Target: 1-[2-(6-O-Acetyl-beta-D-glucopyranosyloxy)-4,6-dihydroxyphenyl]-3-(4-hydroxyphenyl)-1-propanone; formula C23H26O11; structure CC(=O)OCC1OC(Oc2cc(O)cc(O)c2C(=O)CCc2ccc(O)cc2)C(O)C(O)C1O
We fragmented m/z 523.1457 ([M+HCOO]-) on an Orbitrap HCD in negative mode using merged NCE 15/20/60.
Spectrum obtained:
- SHORT: 83.014 151.004 259.024 270.016
- MEDIUM: 81.035 93.035 119.050 123.045 125.024 179.035 271.024 287.018 315.013 316.021 331.044 477.105
- TALL: 167.035 273.075
